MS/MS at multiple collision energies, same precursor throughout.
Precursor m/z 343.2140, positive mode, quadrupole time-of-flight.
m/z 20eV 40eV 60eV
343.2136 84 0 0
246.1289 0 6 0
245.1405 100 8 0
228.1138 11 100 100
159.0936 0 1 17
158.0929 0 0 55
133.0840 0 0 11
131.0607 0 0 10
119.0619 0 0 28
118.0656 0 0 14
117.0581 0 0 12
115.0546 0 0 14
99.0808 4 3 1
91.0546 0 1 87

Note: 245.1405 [C13H17N4O+] is the top peak at low CE, replaced by 228.1138 [C13H14N3O+] once the energy is high.
1. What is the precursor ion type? [M+H]+
2. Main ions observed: 245.1405 C13H17N4O+, 228.1138 C13H14N3O+, 91.0546 C7H7+
3. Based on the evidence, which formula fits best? C19H26N4O2
4. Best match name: 5-methyl-N-(3-methyloxan-3-yl)-1-[2-(propan-2-yl)phenyl]-1H-1,2,4-triazole-3-carboxamide
5. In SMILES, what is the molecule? Cc1nc(C(=O)NC2(C)CCCOC2)nn1-c1ccccc1C(C)C
